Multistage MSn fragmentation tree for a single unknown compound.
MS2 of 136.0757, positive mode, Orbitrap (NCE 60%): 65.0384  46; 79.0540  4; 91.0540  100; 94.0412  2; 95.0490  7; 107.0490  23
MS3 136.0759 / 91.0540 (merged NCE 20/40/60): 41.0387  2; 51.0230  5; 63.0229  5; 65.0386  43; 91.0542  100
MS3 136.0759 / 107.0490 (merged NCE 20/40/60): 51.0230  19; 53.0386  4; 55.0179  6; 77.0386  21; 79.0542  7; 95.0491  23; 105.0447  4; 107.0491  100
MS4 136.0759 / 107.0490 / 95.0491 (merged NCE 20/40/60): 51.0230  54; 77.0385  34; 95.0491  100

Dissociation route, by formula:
C8H10NO+, minus CH3NO gives C7H7+
C8H10NO+, minus CH3N gives C7H7O+, minus C gives C6H7O+
{"adduct": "[M+H-H2O]+", "formula": "C8H11NO2", "class": "Phenols / 1-hydroxy-2-unsubstituted benzenoids", "smiles": "NCC(O)c1ccc(O)cc1", "name": "Octopamine"}
